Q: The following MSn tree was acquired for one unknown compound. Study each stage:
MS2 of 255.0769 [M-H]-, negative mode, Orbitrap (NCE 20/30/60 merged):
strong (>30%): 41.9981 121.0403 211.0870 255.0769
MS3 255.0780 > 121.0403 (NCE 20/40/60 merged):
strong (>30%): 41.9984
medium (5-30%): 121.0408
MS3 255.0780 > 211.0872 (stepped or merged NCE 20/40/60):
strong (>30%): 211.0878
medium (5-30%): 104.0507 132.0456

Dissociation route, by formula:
C14H11N2O3- -(C8H6O2)-> C6H5N2O-
C14H11N2O3- -(CO2)-> C13H11N2O-
1. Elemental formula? C14H12N2O3
2. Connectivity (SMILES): c1c(CNC(=O)c2ccccn2)cccc1C(=O)O
